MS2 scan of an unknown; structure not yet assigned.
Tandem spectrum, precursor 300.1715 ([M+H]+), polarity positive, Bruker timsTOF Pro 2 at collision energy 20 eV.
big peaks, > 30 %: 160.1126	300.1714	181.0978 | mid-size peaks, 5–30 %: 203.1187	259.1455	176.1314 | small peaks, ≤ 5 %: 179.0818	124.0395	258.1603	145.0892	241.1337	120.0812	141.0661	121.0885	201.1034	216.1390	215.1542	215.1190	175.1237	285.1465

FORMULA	C17H21N3O2
SMILES	c1ccc2c(c1)CN(C(=O)c1oc(C)nc1C)C(C)CN2C
